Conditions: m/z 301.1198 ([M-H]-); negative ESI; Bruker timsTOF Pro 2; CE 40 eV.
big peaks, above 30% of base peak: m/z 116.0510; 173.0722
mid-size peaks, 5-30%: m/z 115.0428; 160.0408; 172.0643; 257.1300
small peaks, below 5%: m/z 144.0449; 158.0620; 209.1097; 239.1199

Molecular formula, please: C16H18N2O4. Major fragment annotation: 257.1300 C15H17N2O2-, 239.1199 C15H15N2O-, 173.0722 C10H9N2O-, 172.0643 C10H8N2O-, 144.0449 C9H6NO-, 116.0510 C8H6N-, 115.0428 C8H5N-. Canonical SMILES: O=C(O)CN(C(=O)c1cccc2cc[nH]c12)C1CCOCC1.
